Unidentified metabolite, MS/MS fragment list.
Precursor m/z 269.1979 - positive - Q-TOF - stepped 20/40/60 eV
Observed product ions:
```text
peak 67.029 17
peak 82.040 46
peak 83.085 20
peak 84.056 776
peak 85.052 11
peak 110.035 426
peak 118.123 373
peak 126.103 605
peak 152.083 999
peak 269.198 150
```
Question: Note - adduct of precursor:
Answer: [M+H]+
Question: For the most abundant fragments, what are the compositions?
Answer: 152.083 C7H10N3O+; 126.103 C6H12N3+; 118.123 C6H16NO+; 110.035 C4H4N3O+; 84.056 C3H6N3+
Question: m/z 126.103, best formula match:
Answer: C6H12N3+
Question: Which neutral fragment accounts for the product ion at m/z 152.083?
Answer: C6H15NO
Question: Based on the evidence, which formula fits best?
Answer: C13H24N4O2
Question: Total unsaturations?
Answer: 4
Question: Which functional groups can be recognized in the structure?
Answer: alcohol, urea, pyrazole
Question: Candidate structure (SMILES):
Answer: C(C)Cn1nccc1NC(=O)NC(CO)C(C)(C)C
